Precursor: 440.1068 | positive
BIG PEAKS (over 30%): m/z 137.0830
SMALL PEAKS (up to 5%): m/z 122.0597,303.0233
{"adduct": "[M+H]+", "formula": "C22H18FN3O4S", "fragments": "303.0233 C14H8FN2O3S+, 137.0830 C8H11NO+", "name": "2-[3-(4-FLUOROPHENYL)-1,2,4-OXADIAZOL-5-YL]-N-(2-METHOXY-5-METHYLPHENYL)BENZENE-1-SULFONAMIDE", "smiles": "COc1ccc(C)cc1NS(=O)(=O)c1ccccc1-c1nc(-c2ccc(F)cc2)no1", "instrument": "Orbitrap ID-X", "collision_energy": "NCE 20%"}
